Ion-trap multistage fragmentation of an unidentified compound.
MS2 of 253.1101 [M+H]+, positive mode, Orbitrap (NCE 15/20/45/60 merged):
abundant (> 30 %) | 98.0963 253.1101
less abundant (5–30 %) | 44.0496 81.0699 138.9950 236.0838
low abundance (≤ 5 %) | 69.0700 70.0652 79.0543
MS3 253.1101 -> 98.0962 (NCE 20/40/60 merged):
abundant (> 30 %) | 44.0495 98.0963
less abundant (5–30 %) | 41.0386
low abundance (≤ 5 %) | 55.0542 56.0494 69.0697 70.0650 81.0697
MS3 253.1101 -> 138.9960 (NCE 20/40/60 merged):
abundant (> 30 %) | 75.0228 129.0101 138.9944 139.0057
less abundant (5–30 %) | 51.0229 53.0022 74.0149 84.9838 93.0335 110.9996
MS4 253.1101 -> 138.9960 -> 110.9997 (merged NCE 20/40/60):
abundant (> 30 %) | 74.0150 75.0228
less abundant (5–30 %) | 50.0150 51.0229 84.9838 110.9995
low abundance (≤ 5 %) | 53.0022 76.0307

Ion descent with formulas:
C13H18ClN2O+ -(C7H6ClNO)-> C6H12N+
1. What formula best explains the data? C13H17ClN2O
2. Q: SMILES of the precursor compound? O=C(NC1CCCNCC1)c1cccc(Cl)c1
3. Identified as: N-(Azepan-4-yl)-3-chlorobenzamide
